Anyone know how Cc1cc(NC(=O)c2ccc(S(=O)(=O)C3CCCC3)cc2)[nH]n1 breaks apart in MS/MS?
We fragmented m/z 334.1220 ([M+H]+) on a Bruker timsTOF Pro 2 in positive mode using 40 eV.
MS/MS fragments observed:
Big peaks, 30-100%: [183.0797 201.0903 248.0494 [C11H10N3O2S+]]
Mid-size peaks, 5-30%: [121.0288 151.9932 168.9961 [C7H5O3S+] 199.0744 220.0544 [C10H10N3OS+] 250.0466 266.0600 [C11H12N3O3S+] 316.1116 [C16H18N3O2S+]]
Small peaks, 0-5%: [99.0559 104.0262 179.0704 200.0813 [C11H10N3O+] 237.0581 [C12H13O3S+]]
Collision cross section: 190.1
